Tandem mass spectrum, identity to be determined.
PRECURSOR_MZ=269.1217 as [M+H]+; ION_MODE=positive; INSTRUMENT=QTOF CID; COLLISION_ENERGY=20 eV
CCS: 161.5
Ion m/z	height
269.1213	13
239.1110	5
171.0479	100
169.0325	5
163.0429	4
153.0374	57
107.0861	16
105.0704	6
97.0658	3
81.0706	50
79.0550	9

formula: C14H20O3S
smiles: Cc1ccc(S(=O)(=O)CC2CCCCO2)cc1C
